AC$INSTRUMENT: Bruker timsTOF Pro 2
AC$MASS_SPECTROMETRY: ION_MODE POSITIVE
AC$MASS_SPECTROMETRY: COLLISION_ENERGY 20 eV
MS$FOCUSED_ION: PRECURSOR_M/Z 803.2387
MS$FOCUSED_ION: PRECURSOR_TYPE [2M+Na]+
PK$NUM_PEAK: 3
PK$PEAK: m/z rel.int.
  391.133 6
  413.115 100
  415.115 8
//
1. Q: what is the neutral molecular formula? C19H22N2O5S
